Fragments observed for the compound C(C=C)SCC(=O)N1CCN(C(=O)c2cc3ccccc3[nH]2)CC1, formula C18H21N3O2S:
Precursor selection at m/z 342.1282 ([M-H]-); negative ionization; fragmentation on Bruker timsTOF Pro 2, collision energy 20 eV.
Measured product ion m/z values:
# Intense
228.115 [C13H14N3O-]; 301.090 [C15H15N3O2S-]; 342.129 [C18H20N3O2S-]
# Moderate
185.072 [C11H9N2O-]; 225.091; 270.125 [C15H16N3O2-]; 282.125; 308.141
